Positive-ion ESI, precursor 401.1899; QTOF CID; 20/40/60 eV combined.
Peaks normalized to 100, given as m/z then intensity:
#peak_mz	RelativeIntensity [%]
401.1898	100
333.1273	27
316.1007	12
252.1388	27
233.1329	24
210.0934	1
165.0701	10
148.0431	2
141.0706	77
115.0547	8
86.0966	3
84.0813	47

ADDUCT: [M+H]+
NEUTRAL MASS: 400.1821
PRECURSOR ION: C22H29N2O3S+
FRAGMENTS: 333.1273 C17H21N2O3S+, 141.0706 C11H9+, 84.0813 C5H10N+
DIAGNOSTIC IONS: 84.0813 = tetrahydropyridinium (piperidine type)
FORMULA: C22H28N2O3S
RDBE: 10
GROUPS: amide, sulfonamide, benzene ring, piperidine
SMILES: C1CCCC1NS(=O)(=O)C1CCCN(C(=O)Cc2ccc3ccccc3c2)C1
NAME: N-cyclopentyl-1-[2-(naphthalen-2-yl)acetyl]piperidine-3-sulfonamide
